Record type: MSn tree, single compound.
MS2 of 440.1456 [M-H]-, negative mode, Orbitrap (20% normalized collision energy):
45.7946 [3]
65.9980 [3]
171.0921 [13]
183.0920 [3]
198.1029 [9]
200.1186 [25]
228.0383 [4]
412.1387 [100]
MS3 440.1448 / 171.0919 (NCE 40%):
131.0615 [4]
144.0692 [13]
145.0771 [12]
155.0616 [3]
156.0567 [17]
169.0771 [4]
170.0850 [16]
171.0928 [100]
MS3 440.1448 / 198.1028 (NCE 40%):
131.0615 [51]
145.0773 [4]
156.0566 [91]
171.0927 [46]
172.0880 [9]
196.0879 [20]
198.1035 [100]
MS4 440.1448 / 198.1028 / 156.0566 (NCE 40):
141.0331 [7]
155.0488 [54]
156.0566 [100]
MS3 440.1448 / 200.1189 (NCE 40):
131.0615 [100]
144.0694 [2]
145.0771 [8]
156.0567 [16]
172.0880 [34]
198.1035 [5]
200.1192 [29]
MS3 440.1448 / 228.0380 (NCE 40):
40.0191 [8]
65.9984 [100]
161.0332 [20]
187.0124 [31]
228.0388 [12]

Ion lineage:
C21H17F3N7O-, minus C10H6F3N5O gives C11H11N2-
C21H17F3N7O-, minus C9H5F3N4O gives C12H12N3-, minus C3H6 gives C9H6N3-
C21H17F3N7O-, minus C9H3F3N4O gives C12H14N3-
{"formula": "C21H18F3N7O", "smiles": "C1(c2nc3ccc(C)cc3[nH]2)CCCN1C(=O)c1cn(-c2ccc(C(F)(F)F)cn2)nn1"}
